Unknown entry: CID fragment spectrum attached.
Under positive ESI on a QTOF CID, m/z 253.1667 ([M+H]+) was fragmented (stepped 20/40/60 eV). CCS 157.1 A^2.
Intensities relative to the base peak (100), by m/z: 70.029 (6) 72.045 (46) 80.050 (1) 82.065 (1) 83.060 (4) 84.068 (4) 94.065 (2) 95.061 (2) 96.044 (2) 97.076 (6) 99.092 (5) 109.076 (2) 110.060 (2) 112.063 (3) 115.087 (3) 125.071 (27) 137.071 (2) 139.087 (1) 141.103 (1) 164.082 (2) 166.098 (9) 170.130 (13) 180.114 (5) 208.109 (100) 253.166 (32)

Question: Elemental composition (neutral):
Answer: C12H20N4O2
Question: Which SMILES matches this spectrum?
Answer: Cc1cc(CN2CCN(C(=O)N(C)C)CC2)no1
